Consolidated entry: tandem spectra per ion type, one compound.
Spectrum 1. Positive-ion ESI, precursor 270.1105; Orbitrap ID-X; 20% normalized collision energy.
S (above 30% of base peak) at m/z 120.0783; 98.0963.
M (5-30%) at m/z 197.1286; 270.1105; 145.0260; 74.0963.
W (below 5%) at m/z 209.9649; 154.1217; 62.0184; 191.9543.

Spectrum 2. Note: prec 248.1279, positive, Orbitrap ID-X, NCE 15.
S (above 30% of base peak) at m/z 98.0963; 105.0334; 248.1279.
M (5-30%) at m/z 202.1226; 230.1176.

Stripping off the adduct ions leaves 247.1213 from 270.1105 as [M+Na]+; 247.1206 from 248.1279 as [M+H]+.
So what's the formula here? C14H17NO3. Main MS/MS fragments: from the [M+Na]+ precursor, 120.0783 C6H11NNa+; 98.0963 C6H12N+. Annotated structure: CC1(C(=O)O)CCCCN1C(=O)c1ccccc1.
